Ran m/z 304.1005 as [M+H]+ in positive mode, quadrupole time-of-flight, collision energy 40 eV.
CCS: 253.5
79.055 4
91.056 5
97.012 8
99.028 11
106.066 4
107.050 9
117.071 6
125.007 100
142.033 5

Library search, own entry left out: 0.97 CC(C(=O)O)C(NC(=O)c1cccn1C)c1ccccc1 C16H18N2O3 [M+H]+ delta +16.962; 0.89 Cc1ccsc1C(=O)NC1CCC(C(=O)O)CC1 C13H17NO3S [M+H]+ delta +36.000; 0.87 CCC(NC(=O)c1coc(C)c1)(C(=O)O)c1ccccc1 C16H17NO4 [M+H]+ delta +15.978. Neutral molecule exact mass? 303.0929. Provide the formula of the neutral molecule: C16H17NO3S. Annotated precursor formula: C16H18NO3S+. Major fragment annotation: 142.033 C6H8NOS+; 125.007 C6H5OS+; 117.071 C9H9+; 99.028 C5H7S+; 97.012 C5H5S+. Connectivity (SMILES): Cc1cscc1C(=O)NC(c1ccccc1)C(C)C(=O)O.
